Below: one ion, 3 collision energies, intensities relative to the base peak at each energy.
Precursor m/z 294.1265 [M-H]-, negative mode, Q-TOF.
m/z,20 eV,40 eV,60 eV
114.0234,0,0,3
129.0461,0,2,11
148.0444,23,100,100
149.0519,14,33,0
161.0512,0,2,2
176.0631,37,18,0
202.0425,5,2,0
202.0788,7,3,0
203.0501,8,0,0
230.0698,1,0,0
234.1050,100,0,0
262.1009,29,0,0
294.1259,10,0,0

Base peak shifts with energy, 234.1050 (C12H13FN3O-) first, then 148.0444 (C8H5FN2-) at the top of the ramp.
Key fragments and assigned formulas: 262.1009 C13H13FN3O2-; 234.1050 C12H13FN3O-; 176.0631 C9H7FN3-; 149.0519 C8H6FN2-; 148.0444 C8H5FN2-; 129.0461 C8H5N2-. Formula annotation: C14H18FN3O3. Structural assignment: COCCN(CC(=O)OC)Cc1nc2c(F)cccc2[nH]1.
